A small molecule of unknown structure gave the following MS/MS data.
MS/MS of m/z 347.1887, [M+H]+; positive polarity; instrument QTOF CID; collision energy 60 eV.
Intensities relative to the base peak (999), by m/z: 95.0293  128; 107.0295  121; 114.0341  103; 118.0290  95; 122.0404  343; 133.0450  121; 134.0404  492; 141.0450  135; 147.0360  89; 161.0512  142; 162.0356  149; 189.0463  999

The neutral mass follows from [M+H]+ as 347.1887 - 1.0073 = 346.1814 Da.
Considering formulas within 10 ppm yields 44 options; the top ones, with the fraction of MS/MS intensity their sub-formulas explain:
C18H23FN4O2 +2.7 ppm, 100%
C11H20F2N10O +7.1 ppm, 45%
C23H23FN2 -9.0 ppm, 57%
best_formula=C18H23FN4O2 ppm_error=+2.7 rdbe=9
Which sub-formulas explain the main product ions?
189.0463 C10H6FN2O+, loss of C8H18N2O
161.0512 C9H6FN2+, loss of C9H18N2O2
141.0450 C9H5N2+, loss of C9H19FN2O2
95.0293 C6H4F+, loss of C12H20N4O2
Rough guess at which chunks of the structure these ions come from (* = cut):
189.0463 *C(=O)c1cnn(-c2ccccc2F)c1
161.0512 *c1cnn(-c2ccccc2F)c1
141.0450 *c1cnn(-c2ccccc2*)c1
95.0293 *c1ccccc1F
The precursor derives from 1-{4-[1-(2-fluorophenyl)-1H-pyrazole-4-carbonyl]piperazin-1-yl}butan-2-ol (C18H23FN4O2), SMILES C1CN(CC(O)CC)CCN1C(=O)c1cnn(-c2ccccc2F)c1.
